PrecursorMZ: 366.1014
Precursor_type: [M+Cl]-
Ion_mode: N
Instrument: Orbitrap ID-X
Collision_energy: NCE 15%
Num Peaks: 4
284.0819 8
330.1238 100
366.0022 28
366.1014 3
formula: C20H17N3O2
fragments: 330.1238 C20H16N3O2-; 284.0819 C18H10N3O-
neutral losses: ClH (hydrogen chloride) to 330.1238
smiles: c1ccc2[nH]c3c(-c4cccc(NC(=O)OCC)c4)nccc3c2c1
